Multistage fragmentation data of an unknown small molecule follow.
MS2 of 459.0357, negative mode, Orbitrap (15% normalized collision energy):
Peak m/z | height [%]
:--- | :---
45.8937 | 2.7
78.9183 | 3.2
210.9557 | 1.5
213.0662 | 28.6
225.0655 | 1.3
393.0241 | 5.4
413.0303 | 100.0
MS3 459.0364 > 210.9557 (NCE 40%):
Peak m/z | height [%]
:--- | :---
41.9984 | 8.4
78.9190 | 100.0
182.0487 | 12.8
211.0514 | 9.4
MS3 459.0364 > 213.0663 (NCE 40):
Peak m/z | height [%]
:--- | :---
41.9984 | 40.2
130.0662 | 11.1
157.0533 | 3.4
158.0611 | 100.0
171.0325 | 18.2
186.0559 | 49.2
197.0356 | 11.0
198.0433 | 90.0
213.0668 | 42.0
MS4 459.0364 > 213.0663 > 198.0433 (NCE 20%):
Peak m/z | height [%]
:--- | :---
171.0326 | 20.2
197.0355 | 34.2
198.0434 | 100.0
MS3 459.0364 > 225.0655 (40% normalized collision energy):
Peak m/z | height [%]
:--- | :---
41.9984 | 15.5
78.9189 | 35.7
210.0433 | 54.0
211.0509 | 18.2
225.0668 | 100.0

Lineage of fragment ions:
C21H17BrFN2O4- -(C12H12N2O4)-> C9H5BrF-
C21H17BrFN2O4- -(C9H8BrFO2)-> C12H9N2O2- -(CH3)-> C11H6N2O2-
C21H17BrFN2O4- -(C8H8BrFO2)-> C13H9N2O2-
ADDUCT	[M+HCOO]-
FORMULA	C20H16BrFN2O2
SMILES	c1c(C(=O)NC2CC2c2ccc(Br)c(F)c2)c2ccccc2c(=O)n1C
NAME	N-[(1R,2S)-2-(4-bromo-3-fluorophenyl)cyclopropyl]-2-methyl-1-oxo-1,2-dihydroisoquinoline-4-carboxamide
